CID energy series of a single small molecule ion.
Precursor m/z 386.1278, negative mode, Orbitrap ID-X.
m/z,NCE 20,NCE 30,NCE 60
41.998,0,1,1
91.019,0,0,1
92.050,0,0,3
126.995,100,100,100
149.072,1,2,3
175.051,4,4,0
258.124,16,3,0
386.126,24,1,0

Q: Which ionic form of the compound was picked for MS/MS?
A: [M-H]-
Q: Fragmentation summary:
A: 258.124 C14H16N3O2-, 126.995 C6H4ClO-
Q: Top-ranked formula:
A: C20H22ClN3O3
Q: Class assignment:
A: Benzenoids > Benzene and substituted derivatives > N-phenylureas
Q: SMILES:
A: CNC(=O)c1cccc(NC(=O)N2CCC(Oc3ccccc3Cl)CC2)c1
